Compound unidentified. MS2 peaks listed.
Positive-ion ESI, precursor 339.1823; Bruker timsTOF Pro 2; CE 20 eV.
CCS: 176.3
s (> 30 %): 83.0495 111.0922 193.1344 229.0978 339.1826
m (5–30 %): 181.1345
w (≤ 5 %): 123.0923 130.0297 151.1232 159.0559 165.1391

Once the [M+H]+ adduct is accounted for, M = 339.1823 - 1.0073 = 338.1750 Da.
Tolerance 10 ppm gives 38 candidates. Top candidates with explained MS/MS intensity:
C10H24FN8O2P +1.9 ppm, 98%
C19H22N4O2 +2.2 ppm, 100%
C9H20F2N10O2 +3.4 ppm, 98%
C14H22F4N4O +6.1 ppm, 98%
C12H19FN10O +6.8 ppm, 100%
Result: C19H22N4O2 (+2.2 ppm, RDBE 11). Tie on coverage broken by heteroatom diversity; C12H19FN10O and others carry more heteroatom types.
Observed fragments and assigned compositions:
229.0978 C13H13N2O2+, loss of C6H10N2
193.1344 C11H17N2O+, loss of C8H6N2O
181.1345 C10H17N2O+, loss of C9H6N2O
159.0559 C9H7N2O+, loss of C10H16N2O
130.0297 C8H4NO+, loss of C11H19N3O
111.0922 C6H11N2+, loss of C13H12N2O2
83.0495 C5H7O+, loss of C14H16N4O
Assign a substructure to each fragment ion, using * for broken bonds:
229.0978 *C1OCCC1CNC(=O)c1cccc(C#N)c1
193.1344 *CC1CCOC1c1c(C)nn(C)c1C
181.1345 *C1CCOC1c1c(C)nn(C)c1C
159.0559 *CNC(=O)c1cccc(C#N)c1
The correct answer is 3-cyano-N-{[(2S,3R)-2-(1,3,5-trimethyl-1H-pyrazol-4-yl)oxolan-3-yl]methyl}benzamide, C19H22N4O2, SMILES Cc1nn(C)c(C)c1C1OCCC1CNC(=O)c1cccc(C#N)c1.
